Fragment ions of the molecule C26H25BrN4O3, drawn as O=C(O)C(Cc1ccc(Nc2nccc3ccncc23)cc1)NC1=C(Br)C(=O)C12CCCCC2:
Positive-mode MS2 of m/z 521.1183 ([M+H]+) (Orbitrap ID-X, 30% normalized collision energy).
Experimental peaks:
m/z | Height | label
----- | ----- | -----
123.080 | 8 | C8H11O+
234.103 | 100 | C15H12N3+
248.118 | 17 | C16H14N3+
263.129 | 20 | C16H15N4+
264.113 | 4 | C16H14N3O+
288.114 | 2 | 
319.119 | 4 | 
369.208 | 5 | C24H25N4+
397.202 | 6 | C25H25N4O+
413.197 | 25 | C25H25N4O2+
441.192 | 4 | C26H25N4O3+
